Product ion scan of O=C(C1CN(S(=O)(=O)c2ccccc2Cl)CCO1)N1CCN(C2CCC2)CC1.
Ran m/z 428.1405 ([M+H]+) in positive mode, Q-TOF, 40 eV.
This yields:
strong (>30%): 84.0450 141.1394 260.0148 331.0524 374.0942 385.0986 428.1411
medium (5-30%): 87.0921
CCS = 187.4
